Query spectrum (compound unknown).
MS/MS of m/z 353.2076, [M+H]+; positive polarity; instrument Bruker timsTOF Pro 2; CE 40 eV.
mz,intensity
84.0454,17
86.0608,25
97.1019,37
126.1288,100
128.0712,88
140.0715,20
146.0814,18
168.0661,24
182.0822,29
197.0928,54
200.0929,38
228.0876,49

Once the [M+H]+ adduct is accounted for, M = 353.2076 - 1.0073 = 352.2003 Da.
Entry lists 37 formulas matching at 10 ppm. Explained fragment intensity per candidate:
C11H28N8O3S -0.5 ppm, 65%
C18H28N2O5 +1.4 ppm, 97%
C16H30F2N2O2S +2.0 ppm, 93%
C12H29N6O4P +4.4 ppm, 75%
C14H24N8O3 +9.0 ppm, 79%
Only C18H28N2O5 explains m/z 146.0814, assigning it to C6H12NO3+; C16H30F2N2O2S does not.
The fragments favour C18H28N2O5 (+1.4 ppm; RDBE 6).
Annotated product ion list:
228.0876 C10H14NO5+, loss of C8H15N
200.0929 C9H14NO4+, loss of C9H15NO
197.0928 C9H13N2O3+, loss of C9H16O2
128.0712 C6H10NO2+, loss of C12H19NO3
126.1288 C8H16N+, loss of C10H13NO5
Annotation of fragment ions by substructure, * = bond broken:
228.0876 *C(=O)CC(*)C(=O)N1CCOC(CC(=O)O)C1
197.0928 *C1CN(C(=O)C2CC(=O)N(*)C2)CCO1
126.1288 *CN(*)C1CCC(C)CC1
This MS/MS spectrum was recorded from CC1CCC(N2CC(C(=O)N3CCOC(CC(=O)O)C3)CC2=O)CC1, which has the formula C18H28N2O5.
